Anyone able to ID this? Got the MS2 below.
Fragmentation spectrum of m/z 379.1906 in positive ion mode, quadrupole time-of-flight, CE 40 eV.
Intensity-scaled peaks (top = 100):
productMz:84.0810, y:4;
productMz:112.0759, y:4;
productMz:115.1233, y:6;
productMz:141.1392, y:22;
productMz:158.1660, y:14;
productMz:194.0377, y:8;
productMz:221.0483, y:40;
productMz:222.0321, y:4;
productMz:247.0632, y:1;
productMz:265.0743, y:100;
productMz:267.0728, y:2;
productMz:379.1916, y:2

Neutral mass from [M+H]+: 379.1906 - 1.0073 = 378.1833 Da.
Of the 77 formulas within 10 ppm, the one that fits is C19H27ClN4O2 (+2.8 ppm, RDBE 8).
Major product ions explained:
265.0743 C13H14ClN2O2+, loss of C6H14N2
222.0321 C11H9ClNO2+, loss of C8H19N3
221.0483 C11H10ClN2O+, loss of C8H18N2O
194.0377 C10H9ClNO+, loss of C9H19N3O
158.1660 C8H20N3+, loss of C11H8ClNO2
141.1392 C8H17N2+, loss of C11H11ClN2O2
115.1233 C6H15N2+, loss of C13H13ClN2O2
112.0759 C6H10NO+, loss of C13H18ClN3O
84.0810 C5H10N+, loss of C14H18ClN3O2
Substructure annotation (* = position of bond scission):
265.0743 *CCNC(=O)C1CCN(c2cccc(Cl)c2)C1=O
222.0321 *C(=O)C1CCN(c2cccc(Cl)c2)C1=O
194.0377 *C1CCN(c2cccc(Cl)c2)C1=O
158.1660 *NCCN1CCN(CC)CC1
Identified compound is 1-(3-chlorophenyl)-N-[2-(4-ethylpiperazin-1-yl)ethyl]-2-oxopyrrolidine-3-carboxamide; C19H27ClN4O2; CCN1CCN(CCNC(=O)C2CCN(c3cccc(Cl)c3)C2=O)CC1
